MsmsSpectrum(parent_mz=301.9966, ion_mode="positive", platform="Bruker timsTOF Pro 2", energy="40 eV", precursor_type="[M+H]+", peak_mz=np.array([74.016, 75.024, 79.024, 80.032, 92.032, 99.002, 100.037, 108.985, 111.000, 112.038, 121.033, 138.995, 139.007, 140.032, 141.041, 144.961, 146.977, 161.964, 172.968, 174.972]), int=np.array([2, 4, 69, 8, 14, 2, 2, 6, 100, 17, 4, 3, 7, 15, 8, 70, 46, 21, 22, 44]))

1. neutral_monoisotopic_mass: 300.9884
2. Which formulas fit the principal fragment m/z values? 141.041 C4H6F3NO+, 140.032 C4H5F3NO+, 121.033 C4H5F2NO+, 112.038 C3H5F3N+, 92.032 C3H4F2N+, 80.032 C2H4F2N+, 79.024 C2H3F2N+
3. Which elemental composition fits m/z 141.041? C4H6F3NO+
4. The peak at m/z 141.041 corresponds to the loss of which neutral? C6H3Cl2O
5. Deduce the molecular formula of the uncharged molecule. C10H8Cl2F3NO2
6. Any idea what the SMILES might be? O=C(COc1cc(Cl)ccc1Cl)NCC(F)(F)F
